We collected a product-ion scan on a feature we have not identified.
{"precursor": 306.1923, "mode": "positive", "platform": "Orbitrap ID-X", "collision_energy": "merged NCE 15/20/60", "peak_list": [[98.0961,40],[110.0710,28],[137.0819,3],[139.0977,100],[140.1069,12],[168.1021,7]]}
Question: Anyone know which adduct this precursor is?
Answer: [M+H]+
Question: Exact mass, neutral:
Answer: 305.1852
Question: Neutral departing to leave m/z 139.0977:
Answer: C9H13NO2
Question: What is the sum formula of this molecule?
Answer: C15H23N5O2
Question: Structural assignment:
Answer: CC(=O)NC1(C(=O)N2CCC(c3ncn[nH]3)C2)CCCCC1
